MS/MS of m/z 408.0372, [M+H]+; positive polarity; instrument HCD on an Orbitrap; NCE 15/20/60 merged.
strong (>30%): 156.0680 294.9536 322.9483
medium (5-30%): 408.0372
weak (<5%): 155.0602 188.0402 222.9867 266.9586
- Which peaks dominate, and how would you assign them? 322.9483 C12H8BrN2O2S+, 294.9536 C11H8BrN2OS+, 266.9586 C10H8BrN2S+
- Product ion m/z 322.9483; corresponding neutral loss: C5H11N
- What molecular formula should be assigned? C17H18BrN3O2S
- Determine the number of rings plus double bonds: 10
- What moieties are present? amide, thioether, benzene ring, aryl bromide
- 2D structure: O=C(CSc1nccn(-c2ccc(Br)cc2)c1=O)NC1CCCC1
